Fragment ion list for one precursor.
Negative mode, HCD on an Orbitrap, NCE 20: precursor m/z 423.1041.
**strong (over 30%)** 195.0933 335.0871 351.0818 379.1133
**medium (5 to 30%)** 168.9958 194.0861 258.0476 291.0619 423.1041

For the [M-H]- case the neutral comes to 423.1041 + 1.0073 = 424.1114 Da.
5 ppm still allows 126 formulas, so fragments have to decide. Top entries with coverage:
C12H18F6N6O2S -0.6 ppm, 98%
C20H17FN6O2S -0.9 ppm, 100%
C11H19F2N10O2PS -1.2 ppm, 100%
C12H21N6O9P +1.4 ppm, 96%
C19H21FN2O6S +2.2 ppm, 100%
Product-ion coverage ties C19H21FN2O6S with C20H17FN6O2S; formula assigned as C19H21FN2O6S (+2.2 ppm, RDBE 10).
Here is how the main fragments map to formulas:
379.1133 C18H20FN2O4S-, loss of carbon dioxide (CO2)
351.0818 C16H16FN2O4S-, loss of C3H4O2
335.0871 C16H16FN2O3S-, loss of C3H4O3
258.0476 C10H11FN2O3S-, loss of C9H9O3
168.9958 C7H5O3S-, loss of C12H15FN2O3
Pieces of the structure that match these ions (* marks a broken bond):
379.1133 *c1cc(S(=O)(=O)Nc2cc(F)cc(N3CCOCC3)c2)ccc1OCC
351.0818 *Oc1ccc(S(=O)(=O)Nc2cc(F)cc(N3CCOCC3)c2)cc1*
335.0871 *c1ccc(S(=O)(=O)Nc2cc(F)cc(N3CCOCC3)c2)cc1*
258.0476 *S(=O)(=O)Nc1cc(F)cc(N2CCOCC2)c1
These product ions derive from c1(NS(=O)(=O)c2ccc(OCC)c(C(=O)O)c2)cc(F)cc(N2CCOCC2)c1, molecular formula C19H21FN2O6S.
